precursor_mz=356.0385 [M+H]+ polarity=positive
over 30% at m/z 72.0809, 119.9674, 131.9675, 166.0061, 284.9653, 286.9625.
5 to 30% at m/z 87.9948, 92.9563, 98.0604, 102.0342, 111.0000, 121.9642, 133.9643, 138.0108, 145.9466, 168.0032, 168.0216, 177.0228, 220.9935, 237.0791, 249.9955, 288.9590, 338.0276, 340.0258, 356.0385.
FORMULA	C15H15Cl2N3OS
NEUTRAL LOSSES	C4H9N (pyrrolidine) to 284.9653
SMILES	c1(Cl)cnc(CNc2ccc(Cl)cc2C(=O)N2CCCC2)s1
INSTRUMENT	Bruker timsTOF Pro 2
COLLISION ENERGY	stepped 20/40/60 eV
CCS	178.7
